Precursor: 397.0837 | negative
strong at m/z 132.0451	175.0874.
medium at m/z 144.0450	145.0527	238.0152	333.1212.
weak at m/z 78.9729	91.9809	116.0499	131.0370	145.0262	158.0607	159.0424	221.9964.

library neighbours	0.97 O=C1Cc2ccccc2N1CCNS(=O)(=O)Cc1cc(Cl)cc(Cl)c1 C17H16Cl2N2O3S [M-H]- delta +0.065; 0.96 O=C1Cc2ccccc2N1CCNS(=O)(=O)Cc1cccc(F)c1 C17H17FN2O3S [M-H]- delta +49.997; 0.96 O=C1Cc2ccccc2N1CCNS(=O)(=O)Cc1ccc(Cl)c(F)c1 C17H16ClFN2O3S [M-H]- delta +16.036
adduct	[M-H]-
neutral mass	398.0912
formula	C18H17F3N2O3S
rdbe	10
smiles	O=C1Cc2ccccc2N1CCNS(=O)(=O)Cc1cccc(C(F)(F)F)c1
instrument	Bruker timsTOF Pro 2
collision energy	40 eV
ccs	178.3
